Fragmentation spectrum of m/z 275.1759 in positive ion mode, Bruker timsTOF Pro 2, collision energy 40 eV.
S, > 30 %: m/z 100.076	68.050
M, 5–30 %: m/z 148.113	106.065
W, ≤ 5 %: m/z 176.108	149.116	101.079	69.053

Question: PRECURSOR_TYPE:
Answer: [M+H]+
Question: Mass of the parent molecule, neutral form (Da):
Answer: 274.1681
Question: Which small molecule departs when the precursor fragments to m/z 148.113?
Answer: C6H9NO2
Question: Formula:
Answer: C16H22N2O2
Question: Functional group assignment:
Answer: amide; methoxy; secondary amine; benzene ring; pyrrolidine
Question: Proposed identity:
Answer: 1-[(2R,4R)-4-methoxypyrrolidine-2-carbonyl]-3,3-dimethyl-2,3-dihydro-1H-indole
Question: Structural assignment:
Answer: COC1CNC(C(=O)N2CC(C)(C)c3ccccc32)C1
